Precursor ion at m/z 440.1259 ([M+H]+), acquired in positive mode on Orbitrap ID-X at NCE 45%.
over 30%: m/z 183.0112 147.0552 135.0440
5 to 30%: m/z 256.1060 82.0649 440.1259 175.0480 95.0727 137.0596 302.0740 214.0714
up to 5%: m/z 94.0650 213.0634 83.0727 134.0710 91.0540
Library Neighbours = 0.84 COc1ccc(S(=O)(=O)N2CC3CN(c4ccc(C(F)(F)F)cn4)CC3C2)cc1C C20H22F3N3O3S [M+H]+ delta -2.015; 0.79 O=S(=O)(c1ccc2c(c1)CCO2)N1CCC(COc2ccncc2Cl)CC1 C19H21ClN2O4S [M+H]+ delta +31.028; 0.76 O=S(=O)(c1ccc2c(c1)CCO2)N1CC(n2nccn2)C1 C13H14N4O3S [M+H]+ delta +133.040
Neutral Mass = 439.1177
Formula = C20H20F3N3O3S
Smiles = O=S(=O)(c1ccc2c(c1)CCO2)N1CCC2CN(c3ccc(C(F)(F)F)cn3)CC21
Name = 2-[1-(2,3-dihydro-1-benzofuran-5-sulfonyl)-octahydropyrrolo[2,3-c]pyrrol-5-yl]-5-(trifluoromethyl)pyridine
